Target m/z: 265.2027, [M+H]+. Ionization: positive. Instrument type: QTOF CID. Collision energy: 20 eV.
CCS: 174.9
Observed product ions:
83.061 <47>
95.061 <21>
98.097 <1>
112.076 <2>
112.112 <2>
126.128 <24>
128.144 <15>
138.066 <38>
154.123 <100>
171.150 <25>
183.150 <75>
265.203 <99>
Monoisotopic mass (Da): 264.1950
Elemental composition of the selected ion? C14H25N4O+
Major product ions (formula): 183.150 C10H19N2O+; 171.150 C9H19N2O+; 154.123 C9H16NO+; 138.066 C6H8N3O+; 83.061 C4H7N2+
Assignment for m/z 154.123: C9H16NO+
Proposed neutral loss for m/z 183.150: C4H6N2
Suggest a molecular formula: C14H24N4O
In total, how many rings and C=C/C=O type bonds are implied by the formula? 5
Functional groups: urea, piperidine, pyrazole
Structure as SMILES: Cc1n[nH]cc1CNC(=O)N1CCC(C(C)C)CC1
